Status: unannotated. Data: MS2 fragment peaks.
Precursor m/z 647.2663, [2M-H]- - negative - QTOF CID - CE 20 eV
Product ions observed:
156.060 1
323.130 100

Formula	C13H20N6O2S
Name	1-(5-tert-butyl-1,3,4-thiadiazol-2-yl)-3-[2-(3-methyl-1,2,4-oxadiazol-5-yl)propan-2-yl]urea
Smiles	CC(C)(C)c1nnc(NC(=O)NC(C)(C)c2nc(C)no2)s1
